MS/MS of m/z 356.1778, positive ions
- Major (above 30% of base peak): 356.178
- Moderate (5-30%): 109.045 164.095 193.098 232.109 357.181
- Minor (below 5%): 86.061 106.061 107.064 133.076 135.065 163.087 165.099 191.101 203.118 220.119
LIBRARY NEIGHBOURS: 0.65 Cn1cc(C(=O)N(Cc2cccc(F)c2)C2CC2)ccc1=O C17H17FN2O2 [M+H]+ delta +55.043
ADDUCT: [M+H]+
FORMULA: C20H22FN3O2
FRAGMENTS: 232.109 C12H14N3O2+, 193.098 C10H13N2O2+, 164.095 C9H12N2O+, 133.076 C8H9N2+, 109.045 C7H6F+
SMILES: O=C(c1cncc(N2CCOCC2)c1)N(Cc1ccccc1F)C1CC1
NAME: N-cyclopropyl-N-[(2-fluorophenyl)methyl]-5-(morpholin-4-yl)pyridine-3-carboxamide
INSTRUMENT: Bruker timsTOF Pro 2
COLLISION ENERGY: stepped 20/40/60 eV
CCS: 188.6
